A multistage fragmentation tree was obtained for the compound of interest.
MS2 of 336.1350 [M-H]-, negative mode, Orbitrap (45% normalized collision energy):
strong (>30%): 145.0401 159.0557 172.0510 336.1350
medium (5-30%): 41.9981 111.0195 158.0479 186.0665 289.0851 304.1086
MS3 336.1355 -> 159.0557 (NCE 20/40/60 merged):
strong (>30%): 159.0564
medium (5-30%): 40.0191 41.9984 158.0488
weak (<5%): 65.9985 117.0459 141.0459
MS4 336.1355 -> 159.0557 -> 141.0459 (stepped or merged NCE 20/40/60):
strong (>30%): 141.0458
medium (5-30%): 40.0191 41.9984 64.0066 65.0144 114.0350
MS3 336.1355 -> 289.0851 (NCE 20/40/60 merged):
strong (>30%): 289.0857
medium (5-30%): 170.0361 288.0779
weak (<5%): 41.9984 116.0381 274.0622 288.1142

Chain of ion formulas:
C19H18N3O3- -(C10H11NO2)-> C9H7N2O- -(H2O)-> C9H5N2-
1. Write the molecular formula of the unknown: C19H19N3O3
2. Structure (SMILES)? COCc1cccc(C(=O)N(C)Cc2nc(=O)c3ccccc3[nH]2)c1
